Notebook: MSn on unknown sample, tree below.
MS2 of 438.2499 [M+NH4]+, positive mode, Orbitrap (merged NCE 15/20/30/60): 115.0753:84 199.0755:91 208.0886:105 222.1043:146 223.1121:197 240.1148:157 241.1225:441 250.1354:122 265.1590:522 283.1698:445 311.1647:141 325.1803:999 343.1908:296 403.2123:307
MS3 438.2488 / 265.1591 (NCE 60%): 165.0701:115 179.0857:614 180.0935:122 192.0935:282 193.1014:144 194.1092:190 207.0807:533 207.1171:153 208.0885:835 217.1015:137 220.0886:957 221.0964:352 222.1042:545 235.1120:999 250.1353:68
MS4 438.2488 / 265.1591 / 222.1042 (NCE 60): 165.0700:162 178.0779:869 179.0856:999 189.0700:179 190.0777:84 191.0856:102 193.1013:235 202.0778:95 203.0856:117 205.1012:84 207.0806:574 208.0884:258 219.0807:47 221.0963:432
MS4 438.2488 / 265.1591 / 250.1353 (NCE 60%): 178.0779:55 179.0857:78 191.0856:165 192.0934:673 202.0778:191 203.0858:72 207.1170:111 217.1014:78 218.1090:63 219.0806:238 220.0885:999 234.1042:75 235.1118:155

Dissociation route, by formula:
C23H36NO7+, minus C4H15NO6 gives C19H21O+, minus C3H7 gives C16H14O+
C23H36NO7+, minus C4H15NO6 gives C19H21O+, minus CH3 gives C18H18O+
Formula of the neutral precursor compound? C23H32O7. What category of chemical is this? Diterpenoids. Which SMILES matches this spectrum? C1(O)c2cc(C(C)C)cc(O)c2C2(C)C(O)CCC(C)(C(=O)OC)C2C1OC(C)=O.
